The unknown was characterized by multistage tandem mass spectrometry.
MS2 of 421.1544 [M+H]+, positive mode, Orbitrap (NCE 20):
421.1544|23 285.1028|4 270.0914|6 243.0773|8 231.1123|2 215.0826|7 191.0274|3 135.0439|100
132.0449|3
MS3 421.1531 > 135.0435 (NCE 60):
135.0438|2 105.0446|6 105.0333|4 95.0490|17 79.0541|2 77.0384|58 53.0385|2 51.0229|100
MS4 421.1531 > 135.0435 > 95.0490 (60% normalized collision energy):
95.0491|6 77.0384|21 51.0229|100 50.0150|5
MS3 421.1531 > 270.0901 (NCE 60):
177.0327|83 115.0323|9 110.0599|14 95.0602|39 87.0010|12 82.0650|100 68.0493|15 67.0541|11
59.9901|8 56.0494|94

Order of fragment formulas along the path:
C19H25N4O5S+ -(C11H18N4O3S)-> C8H7O2+ -(C2O)-> C6H7O+
C19H25N4O5S+ -(C8H9NO2)-> C11H16N3O3S+
Q: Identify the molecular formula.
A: C19H24N4O5S
Q: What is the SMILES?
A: CCn1cnc(S(=O)(=O)N2CCC(C(=O)NCc3ccc4c(c3)OCO4)CC2)c1
Q: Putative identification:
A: N-[(2H-1,3-BENZODIOXOL-5-YL)METHYL]-1-[(1-ETHYL-1H-IMIDAZOL-4-YL)SULFONYL]PIPERIDINE-4-CARBOXAMIDE
